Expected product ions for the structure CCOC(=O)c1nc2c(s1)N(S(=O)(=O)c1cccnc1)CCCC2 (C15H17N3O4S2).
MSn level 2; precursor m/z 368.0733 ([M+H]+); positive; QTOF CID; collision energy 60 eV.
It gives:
67.0548 7
83.9906 7
94.0660 12
96.9987 12
108.0694 7
109.9942 44
119.0615 11
124.0100 24
125.0305 100
137.0172 13
151.0336 40
152.0408 28
CCS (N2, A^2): 180.3
